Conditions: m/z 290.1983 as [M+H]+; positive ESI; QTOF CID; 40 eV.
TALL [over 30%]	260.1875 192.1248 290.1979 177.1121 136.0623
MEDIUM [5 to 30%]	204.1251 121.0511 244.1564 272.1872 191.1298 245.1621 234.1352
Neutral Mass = 289.1903
Precursor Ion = C15H24N5O+
Fragments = 260.1875 C14H22N5+; 192.1248 C9H14N5+; 177.1121 C9H13N4+
Neutral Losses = CH2O (formaldehyde) to 260.1875
Formula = C15H23N5O
Rdbe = 7
Groups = aniline nitrogen
Smiles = CC(C)(C)c1nnc2ccc(NC3CCOC3(C)C)nn12
Name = 3-tert-butyl-N-(2,2-dimethyloxolan-3-yl)-[1,2,4]triazolo[4,3-b]pyridazin-6-amine
